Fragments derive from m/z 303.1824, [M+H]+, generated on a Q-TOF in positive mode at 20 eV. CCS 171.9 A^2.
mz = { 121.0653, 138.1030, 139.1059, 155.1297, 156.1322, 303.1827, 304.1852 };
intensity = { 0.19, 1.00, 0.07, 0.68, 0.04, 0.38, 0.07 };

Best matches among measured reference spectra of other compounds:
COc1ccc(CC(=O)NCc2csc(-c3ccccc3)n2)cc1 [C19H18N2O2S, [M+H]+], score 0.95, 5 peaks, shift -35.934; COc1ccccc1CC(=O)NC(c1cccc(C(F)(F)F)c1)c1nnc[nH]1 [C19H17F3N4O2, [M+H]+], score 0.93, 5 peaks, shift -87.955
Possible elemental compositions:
C9H22N10S (+0.5 ppm), C16H22N4O2 (+2.8 ppm), C15H26O6 (+7.2 ppm), C9H19FN10O (+7.9 ppm), C13H26N4O2S (-8.4 ppm); 17 CHNOPSFCl formulas within 10 ppm
Empirical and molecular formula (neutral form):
C16H22N4O2
PRECURSOR_FORMULA:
C16H23N4O2+
Write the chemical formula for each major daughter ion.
155.1297 C7H15N4+; 138.1030 C7H12N3+; 121.0653 C8H9O+
Compound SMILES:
COc1ccccc1CC(=O)NC(c1nnc(C)[nH]1)C(C)C
